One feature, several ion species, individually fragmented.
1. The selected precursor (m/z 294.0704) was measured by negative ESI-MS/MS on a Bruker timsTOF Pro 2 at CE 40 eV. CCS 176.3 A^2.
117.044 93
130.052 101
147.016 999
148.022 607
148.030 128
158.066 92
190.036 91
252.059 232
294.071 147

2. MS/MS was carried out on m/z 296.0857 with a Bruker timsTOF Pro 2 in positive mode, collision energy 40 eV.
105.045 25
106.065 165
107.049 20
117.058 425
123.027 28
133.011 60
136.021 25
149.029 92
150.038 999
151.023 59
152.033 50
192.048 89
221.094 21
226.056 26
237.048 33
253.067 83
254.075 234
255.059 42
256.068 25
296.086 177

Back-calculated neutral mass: 295.0777 from 294.0704 as [M-H]-; 295.0784 from 296.0857 as [M+H]+.
formula: C16H13N3OS
fragments: from the [M+H]+ precursor, 254.075 C14H12N3S+, 237.048 C14H9N2S+, 117.058 C8H7N+, 106.065 C7H8N+
smiles: CC(=O)Nc1ccc(-c2csc(-c3ccccn3)n2)cc1
